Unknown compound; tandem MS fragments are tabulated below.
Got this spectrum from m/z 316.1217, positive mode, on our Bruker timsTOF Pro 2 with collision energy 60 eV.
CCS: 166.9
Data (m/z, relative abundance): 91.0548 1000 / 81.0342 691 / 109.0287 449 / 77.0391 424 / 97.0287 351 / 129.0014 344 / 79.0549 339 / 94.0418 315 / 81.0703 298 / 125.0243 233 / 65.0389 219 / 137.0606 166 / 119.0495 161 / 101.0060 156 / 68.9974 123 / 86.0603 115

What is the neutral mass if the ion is [M+H]+? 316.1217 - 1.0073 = 315.1144 Da.
Candidates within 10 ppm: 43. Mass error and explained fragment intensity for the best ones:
C14H21NO5S +1.2 ppm, 100%
C13H19FN3O3P -1.2 ppm, 97%
C12H18FN5O2S -6.7 ppm, 96%
C13H22N3O2PS -8.3 ppm, 96%
Final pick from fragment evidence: C14H21NO5S, at +1.2 ppm, RDBE 5.
Identify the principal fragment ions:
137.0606 C8H9O2+, loss of C6H13NO3S
119.0495 C8H7O+, loss of C6H15NO4S
91.0548 C7H7+, loss of C7H15NO5S
86.0603 C4H8NO+, loss of C10H14O4S
77.0391 C6H5+, loss of C8H17NO5S; phenyl
Fragment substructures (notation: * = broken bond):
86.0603 *N1CCOCC1
Output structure CCOc1ccc(OCC)c(S(=O)(=O)N2CCOCC2)c1, formula C14H21NO5S.
